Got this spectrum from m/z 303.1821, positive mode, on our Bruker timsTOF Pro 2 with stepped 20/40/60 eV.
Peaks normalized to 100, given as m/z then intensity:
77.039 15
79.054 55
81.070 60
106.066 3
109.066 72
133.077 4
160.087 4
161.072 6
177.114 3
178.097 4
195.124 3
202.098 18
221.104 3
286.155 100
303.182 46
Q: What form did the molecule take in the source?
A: [M+H]+
Q: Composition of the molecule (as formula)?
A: C16H22N4O2
Q: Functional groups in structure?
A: amide; piperidine; pyrazole; alkyne
Q: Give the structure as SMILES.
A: CC(C)(C)C#CC(=O)N1CCCCC1c1[nH]ncc1C(N)=O
Q: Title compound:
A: 5-[1-(4,4-dimethylpent-2-ynoyl)piperidin-2-yl]-1H-pyrazole-4-carboxamide
